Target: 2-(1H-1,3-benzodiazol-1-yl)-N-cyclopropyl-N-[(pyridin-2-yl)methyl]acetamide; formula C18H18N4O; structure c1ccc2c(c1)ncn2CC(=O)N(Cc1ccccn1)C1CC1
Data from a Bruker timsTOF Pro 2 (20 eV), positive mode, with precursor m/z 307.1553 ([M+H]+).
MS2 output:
strong (>30%): 149.1077 [C9H13N2+] 159.0558 [C9H7N2O+] 189.1027 [C11H13N2O+] 307.1560 [C18H19N4O+]
Ion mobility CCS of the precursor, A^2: 173.8
